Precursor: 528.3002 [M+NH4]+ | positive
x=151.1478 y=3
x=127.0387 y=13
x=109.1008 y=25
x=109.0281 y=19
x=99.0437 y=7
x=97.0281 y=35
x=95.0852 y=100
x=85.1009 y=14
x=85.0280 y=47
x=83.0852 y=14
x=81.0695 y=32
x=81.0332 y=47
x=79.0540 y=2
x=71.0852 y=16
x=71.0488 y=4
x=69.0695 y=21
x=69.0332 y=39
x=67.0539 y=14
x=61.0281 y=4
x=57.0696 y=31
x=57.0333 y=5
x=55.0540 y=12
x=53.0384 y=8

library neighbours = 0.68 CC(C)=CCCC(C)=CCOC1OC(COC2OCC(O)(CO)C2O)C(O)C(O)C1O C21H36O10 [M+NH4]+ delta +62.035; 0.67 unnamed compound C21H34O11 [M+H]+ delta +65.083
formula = C23H42O12
fragments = 97.0281 C5H5O2+; 95.0852 C7H11+; 85.0280 C4H5O2+; 81.0332 C5H5O+; 69.0332 C4H5O+
class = Saccharolipids
smiles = CC(C)CCCCCCCC(=O)OCC1OC(OC2OC(CO)C(O)C(O)C2O)C(O)C(O)C1O
instrument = Orbitrap ID-X
collision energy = NCE 60%
